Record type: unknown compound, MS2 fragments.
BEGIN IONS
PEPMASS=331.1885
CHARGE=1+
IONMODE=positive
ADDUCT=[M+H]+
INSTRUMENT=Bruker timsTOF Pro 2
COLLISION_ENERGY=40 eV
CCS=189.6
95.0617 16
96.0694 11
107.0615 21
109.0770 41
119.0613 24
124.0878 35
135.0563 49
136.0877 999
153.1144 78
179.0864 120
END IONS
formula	C16H22N6O2
smiles	n1cc(CNC(=O)c2n[nH]c3c2CC(C)OC3C)cnc1N(C)C
